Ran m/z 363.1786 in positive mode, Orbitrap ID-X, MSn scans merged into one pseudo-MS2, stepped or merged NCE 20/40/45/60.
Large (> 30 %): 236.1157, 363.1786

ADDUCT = [M+Na]+
FORMULA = C19H24N4O2
SMILES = O=C(NCC1CCCO1)N1CCC(c2ccc3cccnc3n2)CC1
